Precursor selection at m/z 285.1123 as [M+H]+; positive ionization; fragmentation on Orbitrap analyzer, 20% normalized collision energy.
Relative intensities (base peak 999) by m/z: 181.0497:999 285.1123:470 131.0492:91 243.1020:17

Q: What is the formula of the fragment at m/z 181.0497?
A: C9H9O4+
Q: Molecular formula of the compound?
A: C17H16O4
Q: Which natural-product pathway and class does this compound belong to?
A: Shikimates and Phenylpropanoids / Flavonoids
Q: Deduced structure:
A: COc1cc(O)c(C(=O)C=Cc2ccccc2)c(OC)c1
Q: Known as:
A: Flavokawain b
Q: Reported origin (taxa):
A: Piper methysticum, Piper majusculum, Persicaria ferruginea, Alpinia zerumbet and others
